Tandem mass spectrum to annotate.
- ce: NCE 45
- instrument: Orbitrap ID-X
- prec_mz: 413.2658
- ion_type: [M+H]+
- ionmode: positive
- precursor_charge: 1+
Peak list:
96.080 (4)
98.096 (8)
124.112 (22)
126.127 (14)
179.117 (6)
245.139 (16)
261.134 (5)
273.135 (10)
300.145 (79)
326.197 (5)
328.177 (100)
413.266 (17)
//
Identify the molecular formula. C22H32N6O2. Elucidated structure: Cc1cc(C)c2c(N3CCOCC3)nc(C(=O)NCCCN3CCCCC3)nc2n1.
